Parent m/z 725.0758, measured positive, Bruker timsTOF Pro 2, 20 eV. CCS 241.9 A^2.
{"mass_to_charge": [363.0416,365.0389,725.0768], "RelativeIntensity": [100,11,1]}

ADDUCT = [2M+H]+
NEUTRAL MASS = 362.0339
FORMULA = C13H15ClN2O6S
RDBE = 7
